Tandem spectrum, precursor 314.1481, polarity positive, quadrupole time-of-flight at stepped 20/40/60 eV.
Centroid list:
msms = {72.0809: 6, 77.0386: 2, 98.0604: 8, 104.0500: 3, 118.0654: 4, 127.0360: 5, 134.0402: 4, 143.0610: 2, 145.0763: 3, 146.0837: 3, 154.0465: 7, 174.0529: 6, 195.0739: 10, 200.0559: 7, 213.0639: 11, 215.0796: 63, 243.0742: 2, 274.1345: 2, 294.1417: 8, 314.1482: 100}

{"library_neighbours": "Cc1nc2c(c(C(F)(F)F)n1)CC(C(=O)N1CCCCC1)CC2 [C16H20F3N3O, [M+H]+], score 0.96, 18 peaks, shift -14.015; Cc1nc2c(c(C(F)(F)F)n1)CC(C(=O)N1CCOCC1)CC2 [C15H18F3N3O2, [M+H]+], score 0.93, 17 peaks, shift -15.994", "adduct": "[M+H]+", "candidate_formulas": "C15H18F3N3O (+2.0 ppm), C13H15N9O (+2.8 ppm), C13H23F3NO2P (-3.3 ppm), C12H25ClFN3OS (+5.5 ppm), C9H21ClFN7O2 (-6.7 ppm); 34 CHNOPSFCl formulas within 10 ppm", "formula": "C15H18F3N3O", "fragments": "215.0796 C10H10F3N2+; 213.0639 C10H8F3N2+; 98.0604 C5H8NO+", "name": "2-methyl-6-(pyrrolidine-1-carbonyl)-4-(trifluoromethyl)-5,6,7,8-tetrahydroquinazoline", "smiles": "Cc1nc2c(c(C(F)(F)F)n1)CC(C(=O)N1CCCC1)CC2"}
